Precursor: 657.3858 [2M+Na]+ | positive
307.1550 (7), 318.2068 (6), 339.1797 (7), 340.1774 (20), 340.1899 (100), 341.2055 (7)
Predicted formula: C19H27NO3
Instrument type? Bruker timsTOF Pro 2
Collision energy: 40 eV
Collision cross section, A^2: 237.7
